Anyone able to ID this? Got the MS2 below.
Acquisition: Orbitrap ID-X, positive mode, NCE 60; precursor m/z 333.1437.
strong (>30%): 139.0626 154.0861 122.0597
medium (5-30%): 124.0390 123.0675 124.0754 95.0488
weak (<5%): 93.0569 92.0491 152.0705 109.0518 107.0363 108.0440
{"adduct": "[M+H]+", "fragments": "154.0861 C8H12NO2+; 139.0626 C7H9NO2+; 124.0754 C7H10NO+; 123.0675 C7H9NO+; 122.0597 C7H8NO+; 95.0488 C6H7O+; 93.0569 C6H7N+; 92.0491 C6H6N+", "formula": "C17H20N2O5", "class": "Benzenoids / Benzene and substituted derivatives", "smiles": "O(C)c1cc(OC)ccc1NC(=O)Nc1ccc(OC)cc1OC", "name": "1,3-bis(2,4-dimethoxyphenyl)urea"}
